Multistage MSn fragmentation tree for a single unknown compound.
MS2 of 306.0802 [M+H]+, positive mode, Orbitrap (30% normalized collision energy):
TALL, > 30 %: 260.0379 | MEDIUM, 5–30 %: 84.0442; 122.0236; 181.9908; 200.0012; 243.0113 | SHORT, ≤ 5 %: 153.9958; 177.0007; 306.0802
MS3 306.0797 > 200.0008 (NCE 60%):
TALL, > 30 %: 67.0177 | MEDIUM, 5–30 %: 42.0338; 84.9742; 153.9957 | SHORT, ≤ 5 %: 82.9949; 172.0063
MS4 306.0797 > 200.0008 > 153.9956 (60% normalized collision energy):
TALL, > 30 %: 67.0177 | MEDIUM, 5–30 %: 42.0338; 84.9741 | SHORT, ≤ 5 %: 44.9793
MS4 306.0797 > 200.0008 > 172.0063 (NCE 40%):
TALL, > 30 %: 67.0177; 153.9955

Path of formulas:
C15H16NO4S+ -(C8H10)-> C7H6NO4S+ -(CH2O2)-> C6H4NO2S+
C15H16NO4S+ -(C8H10)-> C7H6NO4S+ -(CO)-> C6H6NO3S+
- Which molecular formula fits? C15H15NO4S
- Enter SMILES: CCOC(=O)c1c(C)[nH]c(=O)c(Sc2ccccc2)c1O
